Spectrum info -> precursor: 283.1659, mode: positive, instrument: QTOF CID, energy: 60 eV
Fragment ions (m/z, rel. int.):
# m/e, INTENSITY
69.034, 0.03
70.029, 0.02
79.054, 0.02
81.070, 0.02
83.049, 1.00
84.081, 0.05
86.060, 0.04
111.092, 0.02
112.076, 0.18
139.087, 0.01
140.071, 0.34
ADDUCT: [M+H]+
FORMULA: C14H22N2O4
SMILES: C1CC(CC(=O)NCCN2C(=O)CCCC2=O)CCO1
